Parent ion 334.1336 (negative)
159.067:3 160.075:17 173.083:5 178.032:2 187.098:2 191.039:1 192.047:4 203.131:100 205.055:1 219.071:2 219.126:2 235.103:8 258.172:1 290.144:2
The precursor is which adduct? [M-H]-
Top-ranked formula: C15H21N5O2S
Total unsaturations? 8
What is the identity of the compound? 5-[({6-butyl-5,7-dimethyl-[1,2,4]triazolo[1,5-a]pyrimidin-2-yl}sulfanyl)methyl]-1,3-oxazolidin-2-one
Proposed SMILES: CCCCc1c(C)nc2nc(SCC3CNC(=O)O3)nn2c1C
Instrument: Bruker timsTOF Pro 2
Energy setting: 40 eV
CCS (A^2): 184.4
